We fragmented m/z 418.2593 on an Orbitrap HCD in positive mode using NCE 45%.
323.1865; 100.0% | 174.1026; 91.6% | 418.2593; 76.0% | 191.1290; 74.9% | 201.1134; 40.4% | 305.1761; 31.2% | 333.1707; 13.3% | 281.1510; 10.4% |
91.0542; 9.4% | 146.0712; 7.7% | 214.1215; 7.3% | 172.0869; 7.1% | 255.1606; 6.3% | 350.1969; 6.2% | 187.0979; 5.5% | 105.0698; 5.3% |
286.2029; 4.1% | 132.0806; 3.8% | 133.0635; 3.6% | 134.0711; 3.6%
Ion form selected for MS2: [M+H]+
What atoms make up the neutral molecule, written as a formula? C25H31N5O
What's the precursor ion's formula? C25H32N5O+
Write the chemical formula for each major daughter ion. 323.1865 C19H23N4O+, 191.1290 C10H15N4+, 174.1026 C10H12N3+
List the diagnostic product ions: 91.0542 = benzyl/tropylium
Anyone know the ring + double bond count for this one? 13
Any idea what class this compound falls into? Organoheterocyclic compounds > Piperidines
Please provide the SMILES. O=C(CCc1ccccc1)N1CCCC2(C1)Nc1cccnc1N=C2NC1CCCC1
